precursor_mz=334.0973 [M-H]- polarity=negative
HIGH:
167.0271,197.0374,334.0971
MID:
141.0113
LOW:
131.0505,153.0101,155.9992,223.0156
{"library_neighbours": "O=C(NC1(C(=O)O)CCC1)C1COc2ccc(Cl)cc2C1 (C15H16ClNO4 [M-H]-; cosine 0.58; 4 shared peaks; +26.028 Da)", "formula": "C16H18ClN3O3", "rdbe": "9", "smiles": "Cc1cc(NC(=O)Cc2cc(Cl)c3c(c2)OCCCO3)n(C)n1", "instrument": "Bruker timsTOF Pro 2", "collision_energy": "20/40/60 eV combined", "ccs": "185.4"}
